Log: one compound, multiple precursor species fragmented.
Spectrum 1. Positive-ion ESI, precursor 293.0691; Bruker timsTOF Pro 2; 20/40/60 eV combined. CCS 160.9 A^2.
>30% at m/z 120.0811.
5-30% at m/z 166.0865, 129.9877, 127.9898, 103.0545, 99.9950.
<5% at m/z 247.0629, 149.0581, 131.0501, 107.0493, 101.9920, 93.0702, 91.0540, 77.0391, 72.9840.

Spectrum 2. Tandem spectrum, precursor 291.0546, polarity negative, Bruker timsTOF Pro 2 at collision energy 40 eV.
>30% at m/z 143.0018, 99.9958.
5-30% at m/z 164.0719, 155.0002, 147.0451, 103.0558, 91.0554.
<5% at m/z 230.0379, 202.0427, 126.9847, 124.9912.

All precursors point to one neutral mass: 292.0618 from 293.0691 as [M+H]+; 292.0619 from 291.0546 as [M-H]-.
formula	C14H13ClN2O3
fragments	from the [M+H]+ precursor, 166.0865 C9H12NO2+; 127.9898 C5H3ClNO+; 120.0811 C8H10N+; 103.0545 C8H7+; 99.9950 C4H3ClN+
smiles	O=C(NC(Cc1ccccc1)C(=O)O)c1cc(Cl)c[nH]1
